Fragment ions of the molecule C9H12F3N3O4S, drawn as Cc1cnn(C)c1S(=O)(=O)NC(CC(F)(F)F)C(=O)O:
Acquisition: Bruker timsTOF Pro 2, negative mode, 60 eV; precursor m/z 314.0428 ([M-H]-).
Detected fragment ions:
high, 30-100%: 68.049; 77.964 [NO2S-]; 95.061 [C5H7N2-] | mid, 5-30%: 174.035 | low, 0-5%: 61.970 [NOS-]; 63.962 [O2S-]; 95.011 [C3H2F3-]; 159.022
Ion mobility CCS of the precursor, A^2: 164.8
